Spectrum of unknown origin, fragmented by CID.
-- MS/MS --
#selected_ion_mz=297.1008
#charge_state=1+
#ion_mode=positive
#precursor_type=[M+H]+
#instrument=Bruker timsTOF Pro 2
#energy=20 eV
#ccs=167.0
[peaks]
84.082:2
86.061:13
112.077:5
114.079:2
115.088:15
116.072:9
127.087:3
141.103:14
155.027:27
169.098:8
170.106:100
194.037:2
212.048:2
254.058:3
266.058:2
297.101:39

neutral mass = 296.0928
precursor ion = C14H18ClN2O3+
fragments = 170.106 C8H14N2O2+; 155.027 C8H8ClO+; 141.103 C7H13N2O+; 115.088 C5H11N2O+; 86.061 C4H8NO+
formula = C14H17ClN2O3
rdbe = 7
groups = amide, benzene ring, aryl chloride
smiles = CNC(=O)C1CN(C(=O)C(C)Oc2ccccc2Cl)C1
